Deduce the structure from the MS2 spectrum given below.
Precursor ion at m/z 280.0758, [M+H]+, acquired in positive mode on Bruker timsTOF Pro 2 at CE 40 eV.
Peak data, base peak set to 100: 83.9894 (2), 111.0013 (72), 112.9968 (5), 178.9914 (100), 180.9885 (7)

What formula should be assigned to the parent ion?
C12H14N3O3S+
Provide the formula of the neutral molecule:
C12H13N3O3S
Hydrogen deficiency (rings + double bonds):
8
Give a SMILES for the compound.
O=C(NCC1CCCO1)c1cnc2sccn2c1=O
